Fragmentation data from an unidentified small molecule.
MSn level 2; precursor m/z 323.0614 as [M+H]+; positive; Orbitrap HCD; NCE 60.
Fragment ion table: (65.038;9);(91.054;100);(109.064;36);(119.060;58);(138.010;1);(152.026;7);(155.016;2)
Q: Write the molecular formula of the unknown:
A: C15H15ClN2O2S
Q: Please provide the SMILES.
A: CN=C(NS(=O)(=O)c1ccc(C)cc1)c1ccc(Cl)cc1
